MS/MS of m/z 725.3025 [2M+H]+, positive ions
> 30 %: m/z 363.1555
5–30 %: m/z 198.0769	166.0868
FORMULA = C18H22N2O6
PRECURSOR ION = C36H45N4O12+
GROUPS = carboxylic acid; amide; lactam; methoxy; benzene ring; pyrrolidine
SMILES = COc1cc(OC)cc(N2CC(C(=O)N3CCC(C(=O)O)C3)CC2=O)c1
INSTRUMENT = Bruker timsTOF Pro 2
COLLISION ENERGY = 40 eV
CCS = 260.9
